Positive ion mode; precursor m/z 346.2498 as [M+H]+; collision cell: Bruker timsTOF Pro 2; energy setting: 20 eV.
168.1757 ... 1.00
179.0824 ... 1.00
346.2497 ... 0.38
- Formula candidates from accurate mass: C20H31N3O2 (+2.6 ppm), C15H29F2N7 (-7.9 ppm), C25H31N (-9.1 ppm); 14 CHNOPSFCl formulas within 10 ppm
- What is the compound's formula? C20H31N3O2
- Functional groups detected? amide, pyrrolidine, pyrimidine
- Which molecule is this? 5-{3-[2-(cyclohexylmethyl)pyrrolidin-1-yl]-3-oxopropyl}-2,6-dimethyl-3,4-dihydropyrimidin-4-one
- Resolved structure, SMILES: Cc1nc(C)[nH]c(=O)c1CCC(=O)N1CCCC1CC1CCCCC1
